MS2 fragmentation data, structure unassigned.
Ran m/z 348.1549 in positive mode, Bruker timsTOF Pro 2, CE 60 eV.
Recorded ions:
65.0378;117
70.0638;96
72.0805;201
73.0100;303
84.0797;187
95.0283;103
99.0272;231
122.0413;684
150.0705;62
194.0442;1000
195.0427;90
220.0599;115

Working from [M+H]+: M = 348.1549 - 1.0073 = 347.1476 Da.
Neutral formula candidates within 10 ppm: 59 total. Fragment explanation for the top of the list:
C15H23F2N3O2S -0.8 ppm, 97%
C18H22FN3OS +2.5 ppm, 100%
C10H21N9O3S -3.4 ppm, 97%
Given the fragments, C18H22FN3OS is the most plausible formula (+2.5 ppm; RDBE 9).
Reading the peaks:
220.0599 C12H11FNS+, loss of C6H12N2O
194.0442 C10H9FNS+, loss of C8H14N2O
95.0283 C6H4F+, loss of C12H19N3OS
84.0797 C5H10N+, loss of C13H13FN2OS
72.0805 C4H10N+, loss of C14H13FN2OS
70.0638 C4H8N+, loss of C14H15FN2OS; pyrrolinium (proline/pyrrolidine immonium)
Interpreted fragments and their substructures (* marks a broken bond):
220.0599 *C(C)c1sc(-c2ccc(F)cc2)nc1C
194.0442 *c1sc(-c2ccc(F)cc2)nc1C
95.0283 *c1ccc(F)cc1
72.0805 *N1CCCC1
Taken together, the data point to Cc1nc(-c2ccc(F)cc2)sc1C(C)NCC(=O)N1CCCC1 (C18H22FN3OS).
